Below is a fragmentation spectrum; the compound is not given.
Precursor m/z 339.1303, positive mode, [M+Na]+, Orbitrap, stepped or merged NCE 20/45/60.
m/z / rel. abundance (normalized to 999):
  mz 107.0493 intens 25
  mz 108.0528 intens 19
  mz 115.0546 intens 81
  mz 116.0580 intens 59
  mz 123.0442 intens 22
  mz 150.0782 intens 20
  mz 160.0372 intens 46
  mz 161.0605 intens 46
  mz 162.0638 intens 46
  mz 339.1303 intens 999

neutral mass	316.1423
precursor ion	C17H20N2NaO4+
fragments	161.0605 C10H9O2+; 160.0372 C7H7NNaO2+
formula	C17H20N2O4
rdbe	9
groups	amide; benzene ring; furan
smiles	Cc1ccccc1OCC(=O)NCCCNC(=O)c1ccco1
name	N-(3-{[2-(2-methylphenoxy)acetyl]amino}propyl)-2-furamide
